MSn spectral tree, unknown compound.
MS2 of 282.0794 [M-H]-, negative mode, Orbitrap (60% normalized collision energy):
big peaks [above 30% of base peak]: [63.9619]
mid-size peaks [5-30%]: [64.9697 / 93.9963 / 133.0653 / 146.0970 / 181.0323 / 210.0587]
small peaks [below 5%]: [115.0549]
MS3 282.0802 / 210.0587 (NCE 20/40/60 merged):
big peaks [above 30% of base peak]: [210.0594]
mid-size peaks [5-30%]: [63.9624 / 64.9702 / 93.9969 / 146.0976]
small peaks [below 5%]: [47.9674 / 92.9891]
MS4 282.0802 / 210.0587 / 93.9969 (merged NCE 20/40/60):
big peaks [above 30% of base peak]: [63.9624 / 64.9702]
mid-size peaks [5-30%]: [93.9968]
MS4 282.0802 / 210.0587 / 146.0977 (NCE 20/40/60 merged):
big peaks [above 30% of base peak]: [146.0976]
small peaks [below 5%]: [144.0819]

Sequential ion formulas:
C13H16NO4S-, minus C3H4O2 gives C10H12NO2S-, minus C9H8 gives CH4NO2S-
Q: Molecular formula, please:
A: C13H17NO4S
Q: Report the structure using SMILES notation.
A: C1CCc2cc(S(=O)(=O)N(C)C(C)C(=O)O)ccc21
